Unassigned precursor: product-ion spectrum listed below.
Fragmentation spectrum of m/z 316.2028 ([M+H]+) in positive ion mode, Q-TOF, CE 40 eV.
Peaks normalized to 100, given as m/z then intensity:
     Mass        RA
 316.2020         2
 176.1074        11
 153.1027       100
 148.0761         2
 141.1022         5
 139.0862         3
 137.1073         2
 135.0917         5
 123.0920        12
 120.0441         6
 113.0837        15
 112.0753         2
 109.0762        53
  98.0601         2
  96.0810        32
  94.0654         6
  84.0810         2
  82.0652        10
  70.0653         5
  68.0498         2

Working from [M+H]+: M = 316.2028 - 1.0073 = 315.1955 Da.
Tolerance 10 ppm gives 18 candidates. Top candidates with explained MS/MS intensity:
C15H26FN3O3 -0.9 ppm, 93%
C18H25N3O2 +2.7 ppm, 100%
C11H22FN9O +7.6 ppm, 100%
Rather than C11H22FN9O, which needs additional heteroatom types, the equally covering C18H25N3O2 is selected (+2.7 ppm, RDBE 8).
Fragment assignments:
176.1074 C11H14NO+, loss of C7H12N2O
153.1027 C8H13N2O+, loss of C10H13NO
123.0920 C7H11N2+, loss of C11H15NO2
109.0762 C6H9N2+, loss of C12H17NO2
82.0652 C5H8N+, loss of C13H18N2O2
Assign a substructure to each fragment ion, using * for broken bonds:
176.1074 *CN1CC(C)(C)Oc2ccccc21
153.1027 *Cc1c(C)nn(CCO)c1C
Our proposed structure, Cc1nn(CCO)c(C)c1CN1CC(C)(C)Oc2ccccc21, matches the formula C18H25N3O2.
